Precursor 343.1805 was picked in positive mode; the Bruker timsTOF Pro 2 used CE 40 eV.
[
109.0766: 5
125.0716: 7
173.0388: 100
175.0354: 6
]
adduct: [M+H]+
neutral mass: 342.1726
formula: C15H26N4O3S
precursor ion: C15H27N4O3S+
smiles: CCN(CC)C(=O)C1CCCN1S(=O)(=O)c1c(C)nn(C)c1C
